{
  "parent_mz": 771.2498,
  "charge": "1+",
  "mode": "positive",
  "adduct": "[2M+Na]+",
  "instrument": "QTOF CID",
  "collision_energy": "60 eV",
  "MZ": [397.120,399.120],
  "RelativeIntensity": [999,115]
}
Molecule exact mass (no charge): 374.1300
MolecularFormula: C19H22N2O4S
